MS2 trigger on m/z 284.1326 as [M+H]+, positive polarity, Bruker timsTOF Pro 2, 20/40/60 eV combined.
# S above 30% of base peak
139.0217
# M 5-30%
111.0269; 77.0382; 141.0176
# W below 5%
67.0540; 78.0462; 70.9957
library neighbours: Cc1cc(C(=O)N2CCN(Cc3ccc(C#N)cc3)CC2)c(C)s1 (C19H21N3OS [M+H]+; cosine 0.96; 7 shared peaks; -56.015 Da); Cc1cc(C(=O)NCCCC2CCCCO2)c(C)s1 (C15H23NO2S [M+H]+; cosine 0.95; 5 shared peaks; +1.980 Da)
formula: C14H21NO3S
precursor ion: C14H22NO3S+
smiles: CCOC(=O)C(C)(C)N(C)C(=O)c1cc(C)sc1C
